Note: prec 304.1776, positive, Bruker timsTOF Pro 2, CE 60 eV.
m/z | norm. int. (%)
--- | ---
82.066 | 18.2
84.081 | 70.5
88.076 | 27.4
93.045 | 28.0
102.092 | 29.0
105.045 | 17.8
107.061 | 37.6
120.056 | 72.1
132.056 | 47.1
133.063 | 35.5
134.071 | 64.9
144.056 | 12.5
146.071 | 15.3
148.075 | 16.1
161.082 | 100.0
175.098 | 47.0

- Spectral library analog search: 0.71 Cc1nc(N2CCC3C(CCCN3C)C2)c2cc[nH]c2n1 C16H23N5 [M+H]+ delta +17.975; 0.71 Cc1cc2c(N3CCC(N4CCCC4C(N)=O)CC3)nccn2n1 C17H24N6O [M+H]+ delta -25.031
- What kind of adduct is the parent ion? [M+H]+
- What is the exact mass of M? 303.1695
- Which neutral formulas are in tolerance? C10H24F3N5S (-0.4 ppm), C15H21N5O2 (+2.6 ppm), C14H26ClN3O2 (-3.4 ppm), C12H25N5O2S (-8.5 ppm), C10H19F2N9 (-9.3 ppm); 14 CHNOPSFCl formulas within 10 ppm
- What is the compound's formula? C15H21N5O2
- Assign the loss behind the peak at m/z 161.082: C7H13NO2
- Annotated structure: COCCN1CCCN(c2nccn3nc(C)cc23)CC1=O
